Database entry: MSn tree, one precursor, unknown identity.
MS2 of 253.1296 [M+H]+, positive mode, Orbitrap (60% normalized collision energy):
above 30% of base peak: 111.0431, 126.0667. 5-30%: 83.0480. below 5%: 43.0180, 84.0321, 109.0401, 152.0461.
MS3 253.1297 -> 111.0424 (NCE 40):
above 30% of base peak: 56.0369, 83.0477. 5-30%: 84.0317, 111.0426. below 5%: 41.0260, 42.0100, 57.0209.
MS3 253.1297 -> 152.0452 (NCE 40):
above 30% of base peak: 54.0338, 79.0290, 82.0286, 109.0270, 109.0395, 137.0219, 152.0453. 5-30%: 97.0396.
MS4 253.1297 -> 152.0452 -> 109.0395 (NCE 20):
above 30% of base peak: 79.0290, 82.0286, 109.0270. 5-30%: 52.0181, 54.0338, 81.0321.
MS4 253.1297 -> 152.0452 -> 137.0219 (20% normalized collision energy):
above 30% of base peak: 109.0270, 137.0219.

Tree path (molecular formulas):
C11H17N4O3+ -(C7H12NO2)-> C4H5N3O+
C11H17N4O3+ -(C5H11NO)-> C6H6N3O2+ -(CHNO)-> C5H5N2O+
C11H17N4O3+ -(C5H11NO)-> C6H6N3O2+ -(CH3)-> C5H3N3O2+
Question: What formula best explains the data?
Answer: C11H16N4O3
Question: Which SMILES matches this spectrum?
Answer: O1CCC(C)(NC(=O)Nc2ncncc2OC)C1
